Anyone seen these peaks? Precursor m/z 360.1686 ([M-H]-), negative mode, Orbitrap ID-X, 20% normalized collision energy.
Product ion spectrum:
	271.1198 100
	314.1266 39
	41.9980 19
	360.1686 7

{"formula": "C17H23N5O4", "fragments": "314.1266 C15H16N5O3-; 271.1198 C14H15N4O2-; 41.9980 CNO-", "rdbe": "9", "smiles": "C1CN(C(=O)c2cc(C)nc3c2c(=O)[nH]n3C)CCC1NC(=O)OCC"}
